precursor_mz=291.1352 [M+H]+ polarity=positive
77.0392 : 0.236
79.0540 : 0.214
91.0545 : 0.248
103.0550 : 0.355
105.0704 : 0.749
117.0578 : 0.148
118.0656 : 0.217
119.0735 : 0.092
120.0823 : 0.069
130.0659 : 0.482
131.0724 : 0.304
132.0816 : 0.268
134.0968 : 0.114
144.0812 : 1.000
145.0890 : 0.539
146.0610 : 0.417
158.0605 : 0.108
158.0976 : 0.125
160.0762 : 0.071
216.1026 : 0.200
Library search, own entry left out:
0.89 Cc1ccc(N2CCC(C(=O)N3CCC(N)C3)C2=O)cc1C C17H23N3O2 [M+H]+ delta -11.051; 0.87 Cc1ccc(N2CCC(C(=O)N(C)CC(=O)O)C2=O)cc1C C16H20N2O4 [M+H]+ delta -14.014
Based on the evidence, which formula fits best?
C15H18N2O4
Give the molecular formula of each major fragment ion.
145.0890 C10H11N+; 144.0812 C10H10N+; 105.0704 C8H9+
Product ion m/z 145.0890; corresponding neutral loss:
C5H8NO4
Double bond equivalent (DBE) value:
8
Does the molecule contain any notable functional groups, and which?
carboxylic acid; amide; lactam; benzene ring
SMILES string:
C1(=O)C(C(=O)NCC(=O)O)CCN1c1cc(C)cc(C)c1
Annotated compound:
2-{[1-(3,5-dimethylphenyl)-2-oxopyrrolidin-3-yl]formamido}acetic acid
Instrument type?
Bruker timsTOF Pro 2
Energy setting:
60 eV
Collision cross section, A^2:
237.3
